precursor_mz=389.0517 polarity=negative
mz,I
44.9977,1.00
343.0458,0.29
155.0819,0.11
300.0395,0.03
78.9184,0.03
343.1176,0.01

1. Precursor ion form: [M+HCOO]-
2. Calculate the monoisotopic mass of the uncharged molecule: 344.0536
3. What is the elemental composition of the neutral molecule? C14H18BrFN2O2
4. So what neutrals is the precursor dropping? CH2O2 (formic acid from the adduct) to 343.0458
5. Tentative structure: c1(C(=O)N(CC(N)=O)CC(C)C)cc(F)cc(Br)c1C
6. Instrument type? Orbitrap ID-X
7. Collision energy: NCE 15%
